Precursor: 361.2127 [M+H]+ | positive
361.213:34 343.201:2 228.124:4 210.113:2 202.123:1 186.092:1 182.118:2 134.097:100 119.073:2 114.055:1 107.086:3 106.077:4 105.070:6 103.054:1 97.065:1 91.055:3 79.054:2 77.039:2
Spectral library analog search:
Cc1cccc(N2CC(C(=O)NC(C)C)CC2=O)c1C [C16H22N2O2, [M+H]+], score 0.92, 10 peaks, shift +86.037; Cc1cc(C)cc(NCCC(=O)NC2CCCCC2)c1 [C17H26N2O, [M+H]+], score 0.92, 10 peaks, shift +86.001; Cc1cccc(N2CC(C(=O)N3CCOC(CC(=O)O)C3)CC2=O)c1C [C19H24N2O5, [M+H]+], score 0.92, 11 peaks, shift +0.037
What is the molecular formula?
C20H28N2O4
Fragment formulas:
228.124 C11H18NO4+; 134.097 C9H12N+; 105.070 C8H9+
Inferred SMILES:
CCCC(CNC(=O)C1CCC(=O)N(c2ccc(C)c(C)c2)C1)C(=O)O
Instrument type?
Bruker timsTOF Pro 2
Collision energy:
20/40/60 eV combined
Collision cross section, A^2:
193.3
